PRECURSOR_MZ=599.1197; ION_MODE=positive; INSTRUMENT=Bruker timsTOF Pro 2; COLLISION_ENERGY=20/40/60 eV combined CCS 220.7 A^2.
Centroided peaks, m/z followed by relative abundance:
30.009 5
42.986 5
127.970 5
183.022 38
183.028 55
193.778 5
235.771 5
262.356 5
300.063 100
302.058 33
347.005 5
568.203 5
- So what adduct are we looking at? [2M+H]+
- Neutral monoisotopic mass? 299.0561
- Report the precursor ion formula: C26H29Cl2N2O10+
- What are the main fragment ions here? 300.063 C13H15ClNO5+, 183.022 C9H8ClO2+, 30.009 CH2O+
- Which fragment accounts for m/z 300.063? C13H15ClNO5+
- Suggest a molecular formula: C13H14ClNO5
- rdbe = 7
- Which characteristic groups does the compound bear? carboxylic acid, amide, benzene ring, aryl chloride
- Best-matching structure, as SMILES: CN(CC(=O)O)C(=O)Cc1cc(Cl)c2c(c1)OCCO2
